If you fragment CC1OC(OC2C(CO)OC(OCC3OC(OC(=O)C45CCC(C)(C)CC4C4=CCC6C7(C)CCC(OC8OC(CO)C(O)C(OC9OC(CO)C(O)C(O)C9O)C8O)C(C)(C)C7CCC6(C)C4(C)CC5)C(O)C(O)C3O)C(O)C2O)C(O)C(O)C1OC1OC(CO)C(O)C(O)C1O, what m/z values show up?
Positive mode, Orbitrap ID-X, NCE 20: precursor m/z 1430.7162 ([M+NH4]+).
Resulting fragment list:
strong, > 30 %: 85.028 [C4H5O2+]; 129.055 [C6H9O3+]; 273.097 [C12H17O7+]; 309.118 [C12H21O9+]; 325.112 [C12H21O10+]; 439.358
